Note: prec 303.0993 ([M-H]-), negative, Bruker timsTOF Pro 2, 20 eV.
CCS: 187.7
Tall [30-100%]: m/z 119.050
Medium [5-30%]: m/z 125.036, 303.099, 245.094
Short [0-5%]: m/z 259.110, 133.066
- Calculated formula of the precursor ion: C15H15N2O5-
- Anyone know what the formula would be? C15H16N2O5
- Sum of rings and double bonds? 9
- Elucidated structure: Cc1ocnc1C(=O)NC(C)c1ccc(OCC(=O)O)cc1
